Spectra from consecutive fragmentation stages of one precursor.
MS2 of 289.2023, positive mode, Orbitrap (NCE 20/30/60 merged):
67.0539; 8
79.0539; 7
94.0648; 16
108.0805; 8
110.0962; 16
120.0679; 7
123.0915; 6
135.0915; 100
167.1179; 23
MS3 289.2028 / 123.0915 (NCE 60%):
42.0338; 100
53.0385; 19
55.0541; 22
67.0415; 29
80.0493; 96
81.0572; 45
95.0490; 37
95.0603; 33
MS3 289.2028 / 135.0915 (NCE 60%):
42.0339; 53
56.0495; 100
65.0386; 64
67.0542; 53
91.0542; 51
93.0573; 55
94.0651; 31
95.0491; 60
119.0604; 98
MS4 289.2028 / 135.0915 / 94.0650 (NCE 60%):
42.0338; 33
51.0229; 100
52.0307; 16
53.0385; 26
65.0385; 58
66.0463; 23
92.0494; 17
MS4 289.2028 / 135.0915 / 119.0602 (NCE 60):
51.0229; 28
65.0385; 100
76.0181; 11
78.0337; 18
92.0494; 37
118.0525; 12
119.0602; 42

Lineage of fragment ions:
C16H25N4O+, minus C9H14N2O gives C7H11N2+
C16H25N4O+, minus C8H14N2O gives C8H11N2+, minus C2H3N gives C6H8N+
C16H25N4O+, minus C8H14N2O gives C8H11N2+, minus CH4 gives C7H7N2+
adduct: [M+H]+
formula: C16H24N4O
smiles: C1(C(=O)NCc2c(C3CC3)cnn2C)NCC12CCCC2
